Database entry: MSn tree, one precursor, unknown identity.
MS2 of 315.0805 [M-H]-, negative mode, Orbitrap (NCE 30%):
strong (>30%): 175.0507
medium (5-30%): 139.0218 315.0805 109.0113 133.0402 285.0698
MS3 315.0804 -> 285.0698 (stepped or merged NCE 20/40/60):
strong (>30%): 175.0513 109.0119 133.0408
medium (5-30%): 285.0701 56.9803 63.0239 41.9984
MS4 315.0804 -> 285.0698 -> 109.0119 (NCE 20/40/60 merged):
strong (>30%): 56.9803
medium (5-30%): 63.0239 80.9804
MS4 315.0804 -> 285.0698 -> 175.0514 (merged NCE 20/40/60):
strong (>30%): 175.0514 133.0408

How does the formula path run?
C16H15N2O3S- -(CH2O)-> C15H13N2O2S- -(C9H8N2O2)-> C6H5S-
C16H15N2O3S- -(CH2O)-> C15H13N2O2S- -(C6H6S)-> C9H7N2O2-
Best-fit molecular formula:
C16H16N2O3S
Resolved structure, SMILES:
CC(=O)Nc1cccc(NC(=O)c2cc3c(s2)CCOC3)c1
